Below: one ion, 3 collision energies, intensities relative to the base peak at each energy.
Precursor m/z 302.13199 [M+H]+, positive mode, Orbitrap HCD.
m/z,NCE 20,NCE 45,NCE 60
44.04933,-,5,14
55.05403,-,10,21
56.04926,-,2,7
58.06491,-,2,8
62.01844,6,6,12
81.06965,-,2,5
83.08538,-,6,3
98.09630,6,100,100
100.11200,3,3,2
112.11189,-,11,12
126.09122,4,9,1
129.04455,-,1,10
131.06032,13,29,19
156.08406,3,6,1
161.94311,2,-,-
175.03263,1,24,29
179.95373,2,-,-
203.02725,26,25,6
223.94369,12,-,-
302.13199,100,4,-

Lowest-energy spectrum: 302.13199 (C16H20N3OS+) on top. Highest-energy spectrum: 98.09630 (C6H12N+) on top.
Which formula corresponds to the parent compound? C16H19N3OS
Structure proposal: O=C(CSc1ncnc2ccccc12)N1CCCCCC1
Compound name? 1-(azepan-1-yl)-2-(quinazolin-4-ylthio)ethanone
